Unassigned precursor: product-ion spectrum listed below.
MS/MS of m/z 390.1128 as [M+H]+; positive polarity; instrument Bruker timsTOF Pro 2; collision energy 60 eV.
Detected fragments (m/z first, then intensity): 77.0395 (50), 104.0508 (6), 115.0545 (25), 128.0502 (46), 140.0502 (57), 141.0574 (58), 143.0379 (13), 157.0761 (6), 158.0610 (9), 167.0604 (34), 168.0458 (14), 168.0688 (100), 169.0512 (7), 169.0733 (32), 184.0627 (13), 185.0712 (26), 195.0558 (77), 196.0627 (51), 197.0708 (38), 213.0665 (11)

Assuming [M+H]+, what neutral mass results? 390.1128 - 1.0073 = 389.1055 Da.
Formula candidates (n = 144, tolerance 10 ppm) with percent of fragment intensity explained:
C18H17ClFN5O2 +0.1 ppm, 100%
C17H17FN5O3P +0.6 ppm, 100%
C19H15N7OS -0.9 ppm, 100%
C16H13F2N7O3 +1.9 ppm, 100%
C18H19N3O5S +2.5 ppm, 100%
Fragment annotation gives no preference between C18H19N3O5S and C19H15N7OS; C18H19N3O5S is the formula (+2.5 ppm, RDBE 11).
Peak-by-peak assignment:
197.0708 C12H9N2O+, loss of C6H11NO4S
196.0627 C6H14NO4S+, loss of C12H6N2O
195.0558 C12H7N2O+, loss of C6H13NO4S
168.0688 C5H14NO3S+, loss of C13H6N2O2
77.0395 C6H5+, loss of C12H15N3O5S; phenyl
Annotation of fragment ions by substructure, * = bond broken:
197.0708 *c1cnc2onc(-c3ccccc3)c2c1
196.0627 *S(=O)(=O)N(C)C1COCC1OC
195.0558 *c1cnc2onc(-c3ccccc3)c2c1
77.0395 *c1ccccc1
We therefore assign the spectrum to COC1COCC1N(C)S(=O)(=O)c1cnc2onc(-c3ccccc3)c2c1, a compound of formula C18H19N3O5S.
